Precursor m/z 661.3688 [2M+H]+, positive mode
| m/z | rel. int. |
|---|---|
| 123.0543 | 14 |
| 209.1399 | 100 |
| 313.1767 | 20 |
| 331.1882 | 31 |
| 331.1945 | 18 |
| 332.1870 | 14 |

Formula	C16H22N6O2
Fragments	331.1882 C16H23N6O2+; 313.1767 C16H21N6O+; 209.1399 C10H17N4O+; 123.0543 C6H7N2O+
Groups	amide, pyrrolidine, pyrazole, pyrimidine
Name	1-{3-[2-(dimethylamino)-6-hydroxypyrimidin-4-yl]pyrrolidin-1-yl}-2-(1-methyl-1H-pyrazol-5-yl)ethan-1-one
Smiles	CN(C)c1nc(O)cc(C2CCN(C(=O)Cc3ccnn3C)C2)n1
Instrument	Bruker timsTOF Pro 2
Collision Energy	60 eV
Ccs	242.3
